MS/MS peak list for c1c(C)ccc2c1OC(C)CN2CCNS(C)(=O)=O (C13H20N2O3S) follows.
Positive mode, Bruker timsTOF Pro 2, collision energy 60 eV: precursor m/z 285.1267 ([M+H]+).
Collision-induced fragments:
mz	77.0389	79.0545	91.0547	94.0654	107.0495	134.0606	146.0608	148.0762	160.0759	161.0838	176.1074
Int.	16	14	9	8	25	100	7	25	6	8	15
ion	C6H5+	C6H7+	C7H7+	C6H8N+	C7H7O+	C8H8NO+	C9H8NO+	C9H10NO+	C10H10NO+	C10H11NO+	C11H14NO+
